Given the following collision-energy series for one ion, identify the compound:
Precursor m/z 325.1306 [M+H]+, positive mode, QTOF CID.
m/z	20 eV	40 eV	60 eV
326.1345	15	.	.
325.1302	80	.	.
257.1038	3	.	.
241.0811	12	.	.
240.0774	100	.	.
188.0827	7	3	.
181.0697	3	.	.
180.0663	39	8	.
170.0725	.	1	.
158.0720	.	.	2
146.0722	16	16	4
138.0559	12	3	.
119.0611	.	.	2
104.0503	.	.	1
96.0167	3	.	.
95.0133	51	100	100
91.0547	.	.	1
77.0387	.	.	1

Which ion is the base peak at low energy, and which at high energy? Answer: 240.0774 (C13H10N3O2+) and 95.0133 (C5H3O2+), respectively.
Fragments	240.0774 C13H10N3O2+; 180.0663 C9H10NO3+; 146.0722 C8H8N3+; 138.0559 C7H8NO2+; 95.0133 C5H3O2+
Formula	C17H16N4O3
Smiles	O=C(c1ccco1)N1CCOCC1c1ncnn1-c1ccccc1
